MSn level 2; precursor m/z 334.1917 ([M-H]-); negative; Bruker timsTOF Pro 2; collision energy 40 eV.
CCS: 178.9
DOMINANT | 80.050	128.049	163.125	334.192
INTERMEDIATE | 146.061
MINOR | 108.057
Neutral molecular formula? C21H25N3O
Note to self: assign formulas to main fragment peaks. 163.125 C10H15N2-; 146.061 C9H8NO-; 128.049 C9H6N-; 80.050 C5H6N-
Assigned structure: Cn1cccc1C1CCCCCN1C(=O)Cc1c[nH]c2ccccc12
Compound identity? 2-(1H-indol-3-yl)-1-[2-(1-methyl-1H-pyrrol-2-yl)azepan-1-yl]ethan-1-one
